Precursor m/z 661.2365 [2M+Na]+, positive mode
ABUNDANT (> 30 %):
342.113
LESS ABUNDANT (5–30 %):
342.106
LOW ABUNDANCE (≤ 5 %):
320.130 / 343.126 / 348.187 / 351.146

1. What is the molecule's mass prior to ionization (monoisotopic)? 319.1245
2. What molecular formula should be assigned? C15H15F2N5O
3. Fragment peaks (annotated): 342.113 C15H15F2N5NaO+
4. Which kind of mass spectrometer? Bruker timsTOF Pro 2
5. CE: 40 eV
